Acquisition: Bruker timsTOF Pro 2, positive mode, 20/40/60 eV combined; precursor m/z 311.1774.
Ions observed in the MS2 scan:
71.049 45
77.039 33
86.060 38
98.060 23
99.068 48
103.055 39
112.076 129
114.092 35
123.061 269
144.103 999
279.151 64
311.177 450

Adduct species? [M+H]+. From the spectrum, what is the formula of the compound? C16H23FN2O3. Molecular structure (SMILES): COCC1COCCN1CC(=O)NCc1ccc(C)c(F)c1.
